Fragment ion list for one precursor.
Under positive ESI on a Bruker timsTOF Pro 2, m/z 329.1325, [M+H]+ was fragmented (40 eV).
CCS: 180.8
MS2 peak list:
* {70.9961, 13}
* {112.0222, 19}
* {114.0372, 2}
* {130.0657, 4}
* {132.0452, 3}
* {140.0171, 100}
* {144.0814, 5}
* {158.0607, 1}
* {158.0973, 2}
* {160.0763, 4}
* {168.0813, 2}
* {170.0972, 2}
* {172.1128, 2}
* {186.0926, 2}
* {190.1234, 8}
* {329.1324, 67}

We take [M+H]+, so the intact neutral weighs 329.1325 - 1.0073 = 328.1252 Da.
60 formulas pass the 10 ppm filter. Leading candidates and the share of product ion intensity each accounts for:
C15H21FN2O3S -1.4 ppm, 99%
C18H20N2O2S +2.1 ppm, 100%
C13H21ClN6S +4.7 ppm, 99%
C11H17FN8OS +6.8 ppm, 100%
C11H17FN8OS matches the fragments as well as C18H20N2O2S; still, the formula is C18H20N2O2S (+2.1 ppm, RDBE 10).
Main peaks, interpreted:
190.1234 C12H16NO+, loss of C6H5NOS
144.0814 C10H10N+, loss of C8H11NO2S
140.0171 C6H6NOS+, loss of C12H15NO
130.0657 C9H8N+, loss of C9H13NO2S
112.0222 C5H6NS+, loss of C13H15NO2
Cleaved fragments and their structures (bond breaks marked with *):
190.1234 *N1CC2(CCOCC2)c2ccccc21
140.0171 *C(=O)c1sc(C)nc1C
112.0222 *c1sc(C)nc1C
Identification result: 1-(2,4-dimethyl-1,3-thiazole-5-carbonyl)-1,2-dihydrospiro[indole-3,4'-oxane] (C18H20N2O2S) with SMILES Cc1nc(C)c(C(=O)N2CC3(CCOCC3)c3ccccc32)s1.
